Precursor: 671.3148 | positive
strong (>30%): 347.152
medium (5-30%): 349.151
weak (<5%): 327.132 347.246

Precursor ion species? [2M+Na]+. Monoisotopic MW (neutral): 324.1620. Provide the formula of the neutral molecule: C15H24N4O2S. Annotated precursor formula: C30H48N8NaO4S2+. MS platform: Bruker timsTOF Pro 2. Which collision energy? 20 eV. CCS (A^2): 254.4.
